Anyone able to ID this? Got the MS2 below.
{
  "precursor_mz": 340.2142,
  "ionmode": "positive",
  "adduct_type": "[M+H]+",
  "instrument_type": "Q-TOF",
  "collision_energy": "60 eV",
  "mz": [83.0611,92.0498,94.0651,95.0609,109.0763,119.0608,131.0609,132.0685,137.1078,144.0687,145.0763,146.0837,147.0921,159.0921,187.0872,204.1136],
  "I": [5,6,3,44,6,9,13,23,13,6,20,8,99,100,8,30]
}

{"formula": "C19H25N5O", "smiles": "CC(C)C(NC(=O)Cn1c(CC)nc2ccccc21)c1cnn(C)c1"}
